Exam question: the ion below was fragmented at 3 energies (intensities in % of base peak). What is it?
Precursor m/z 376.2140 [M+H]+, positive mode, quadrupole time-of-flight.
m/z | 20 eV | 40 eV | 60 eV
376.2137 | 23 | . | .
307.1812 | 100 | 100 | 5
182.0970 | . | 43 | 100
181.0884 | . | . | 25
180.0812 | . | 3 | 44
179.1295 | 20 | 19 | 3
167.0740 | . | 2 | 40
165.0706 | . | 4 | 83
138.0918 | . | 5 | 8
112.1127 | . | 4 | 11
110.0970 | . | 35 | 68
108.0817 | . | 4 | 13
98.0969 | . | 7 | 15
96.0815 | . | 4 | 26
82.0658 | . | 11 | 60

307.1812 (C20H23N2O+) is most intense at low collision energy but is overtaken by 182.0970 (C13H12N+) at high collision energy.
Question: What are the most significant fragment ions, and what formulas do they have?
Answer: 307.1812 C20H23N2O+; 182.0970 C13H12N+; 181.0884 C13H11N+; 180.0812 C13H10N+; 179.1295 C9H15N4+; 167.0740 C12H9N+; 112.1127 C7H14N+; 110.0970 C7H12N+
Question: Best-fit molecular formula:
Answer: C22H25N5O
Question: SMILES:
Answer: c1cccc(-c2ccccc2)c1NC(=O)CN1CCC(Cn2ccnn2)CC1
Question: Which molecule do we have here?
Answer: N-{[1,1'-biphenyl]-2-yl}-2-{4-[(1H-1,2,3-triazol-1-yl)methyl]piperidin-1-yl}acetamide
